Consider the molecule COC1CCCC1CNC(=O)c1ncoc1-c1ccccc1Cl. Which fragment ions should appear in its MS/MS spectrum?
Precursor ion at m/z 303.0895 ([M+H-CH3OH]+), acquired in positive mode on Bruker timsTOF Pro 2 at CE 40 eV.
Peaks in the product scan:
206.001 100 C10H5ClNO2+
150.011 69 C8H5ClN+
178.006 42 C9H5ClNO+
138.995 17
81.070 8 C6H9+
79.055 4 C6H7+
123.000 4
143.037 2
CCS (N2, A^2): 160.7
